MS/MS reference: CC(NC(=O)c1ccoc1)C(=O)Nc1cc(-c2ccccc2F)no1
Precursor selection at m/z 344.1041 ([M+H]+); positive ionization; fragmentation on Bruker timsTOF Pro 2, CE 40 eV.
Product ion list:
95.013 (100) C5H3O2+
179.062 (55) C9H8FN2O+
134.041 (34) C8H5FN+
162.036 (28) C9H5FNO+
124.056 (26)
136.056 (25) C8H7FN+
138.055 (12) C7H8NO2+
109.045 (8) C7H6F+
137.052 (5)
123.023 (3)
112.056 (2)
Ion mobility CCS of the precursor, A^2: 181.1
